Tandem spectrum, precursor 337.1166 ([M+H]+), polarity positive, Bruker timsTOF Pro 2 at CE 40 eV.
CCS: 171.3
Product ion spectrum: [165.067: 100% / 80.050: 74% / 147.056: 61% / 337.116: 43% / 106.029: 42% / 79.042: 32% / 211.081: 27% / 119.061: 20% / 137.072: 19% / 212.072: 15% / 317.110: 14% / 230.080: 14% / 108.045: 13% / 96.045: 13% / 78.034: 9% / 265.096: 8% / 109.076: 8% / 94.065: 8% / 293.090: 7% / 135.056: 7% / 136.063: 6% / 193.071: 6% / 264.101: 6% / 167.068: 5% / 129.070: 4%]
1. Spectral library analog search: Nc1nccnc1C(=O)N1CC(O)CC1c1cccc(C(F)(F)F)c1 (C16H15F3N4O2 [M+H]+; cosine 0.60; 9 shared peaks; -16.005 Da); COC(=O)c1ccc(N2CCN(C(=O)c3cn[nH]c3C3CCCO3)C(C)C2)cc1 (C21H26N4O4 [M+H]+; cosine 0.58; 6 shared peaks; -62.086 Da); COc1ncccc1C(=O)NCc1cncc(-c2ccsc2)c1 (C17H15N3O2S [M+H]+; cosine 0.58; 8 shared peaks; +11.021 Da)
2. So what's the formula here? C17H15F3N2O2
3. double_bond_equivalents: 10
4. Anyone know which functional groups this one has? amide, alcohol, benzene ring, pyridine, pyrrolidine, trifluoromethyl
5. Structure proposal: O=C(c1ccncc1)N1CC(O)CC1c1cccc(C(F)(F)F)c1
